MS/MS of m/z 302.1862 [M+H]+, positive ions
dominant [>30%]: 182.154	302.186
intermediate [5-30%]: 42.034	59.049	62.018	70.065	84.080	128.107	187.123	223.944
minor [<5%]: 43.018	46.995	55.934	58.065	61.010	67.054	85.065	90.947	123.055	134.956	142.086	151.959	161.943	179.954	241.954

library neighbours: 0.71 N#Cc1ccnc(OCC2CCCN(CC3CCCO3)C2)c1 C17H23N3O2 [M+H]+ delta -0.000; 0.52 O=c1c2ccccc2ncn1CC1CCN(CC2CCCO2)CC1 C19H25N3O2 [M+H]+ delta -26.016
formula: C17H23N3O2
smiles: CCOCC(=O)N1CC(n2c(C(C)C)nc3ccccc32)C1
instrument: Orbitrap ID-X
collision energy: merged NCE 20/30/45/60
